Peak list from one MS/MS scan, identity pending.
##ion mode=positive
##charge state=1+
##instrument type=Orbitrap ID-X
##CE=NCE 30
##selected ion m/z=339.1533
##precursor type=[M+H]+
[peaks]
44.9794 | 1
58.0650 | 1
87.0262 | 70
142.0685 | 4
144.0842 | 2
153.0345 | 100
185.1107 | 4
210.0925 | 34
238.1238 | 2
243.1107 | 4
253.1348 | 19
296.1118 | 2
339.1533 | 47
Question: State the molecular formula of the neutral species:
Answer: C17H23FN2O2S
Question: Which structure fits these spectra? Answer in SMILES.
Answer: COc1ccc(C(=O)N2CCCN(C3CCSC3)CC2)cc1F
